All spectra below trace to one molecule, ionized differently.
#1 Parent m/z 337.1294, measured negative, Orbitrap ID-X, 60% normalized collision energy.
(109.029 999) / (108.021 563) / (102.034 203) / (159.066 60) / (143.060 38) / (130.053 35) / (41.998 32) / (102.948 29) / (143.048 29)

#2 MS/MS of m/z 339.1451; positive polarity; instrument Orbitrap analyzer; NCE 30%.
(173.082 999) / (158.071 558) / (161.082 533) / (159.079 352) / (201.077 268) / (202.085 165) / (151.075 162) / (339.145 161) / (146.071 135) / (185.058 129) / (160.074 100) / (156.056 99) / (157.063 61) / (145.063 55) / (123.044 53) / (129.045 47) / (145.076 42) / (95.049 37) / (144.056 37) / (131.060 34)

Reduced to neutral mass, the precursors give 338.1367 from 337.1294 as [M-H]-; 338.1378 from 339.1451 as [M+H]+.
1. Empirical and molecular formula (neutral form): C18H18N4O3
2. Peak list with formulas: from the [M+H]+ precursor, 201.077 C10H9N4O+, 173.082 C9H9N4+, 161.082 C8H9N4+, 159.079 C9H9N3+, 158.071 C9H8N3+
3. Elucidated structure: CCOc1ccccc1OCC(=O)NN=C1N=C(N)c2ccccc21
